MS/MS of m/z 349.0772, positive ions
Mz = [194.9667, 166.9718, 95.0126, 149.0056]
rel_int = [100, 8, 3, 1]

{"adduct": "[M+H]+", "candidate_formulas": "C17H17ClN2O2S (0.0 ppm), C25H13Cl (-1.9 ppm), C9H14FN8O2PS (+4.9 ppm); 58 CHNOPSFCl formulas within 5 ppm", "formula": "C17H17ClN2O2S", "groups": "amide, tertiary amine, benzene ring, furan, thiophene, aryl chloride", "smiles": "CN(C)C(CNC(=O)c1sc2ccccc2c1Cl)c1ccco1", "instrument": "Orbitrap ID-X", "collision_energy": "60% (normalized)"}
